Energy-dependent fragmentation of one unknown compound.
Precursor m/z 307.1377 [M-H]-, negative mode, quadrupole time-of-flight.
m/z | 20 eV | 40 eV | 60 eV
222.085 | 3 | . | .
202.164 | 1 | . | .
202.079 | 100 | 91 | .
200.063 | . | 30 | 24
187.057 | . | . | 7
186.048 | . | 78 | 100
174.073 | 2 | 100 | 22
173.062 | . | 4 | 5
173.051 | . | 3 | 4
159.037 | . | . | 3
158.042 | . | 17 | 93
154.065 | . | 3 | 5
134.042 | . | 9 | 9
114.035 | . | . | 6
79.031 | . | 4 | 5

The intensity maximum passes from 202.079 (C11H9FN3-) at low energy to 186.048 (C10H5FN3-) at high energy.
- Which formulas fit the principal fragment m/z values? 202.079 C11H9FN3-; 200.063 C11H7FN3-; 186.048 C10H5FN3-; 174.073 C11H9FN-
- Elemental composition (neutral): C15H18F2N4O
- Enter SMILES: Cc1cnn(Cc2cc(F)ccc2F)c1NC(=O)NC(C)C
